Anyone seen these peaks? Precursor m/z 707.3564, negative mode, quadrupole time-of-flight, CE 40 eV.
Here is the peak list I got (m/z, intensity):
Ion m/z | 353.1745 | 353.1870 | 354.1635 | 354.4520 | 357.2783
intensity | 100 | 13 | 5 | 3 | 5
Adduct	[2M-H]-
Formula	C18H22N6O2
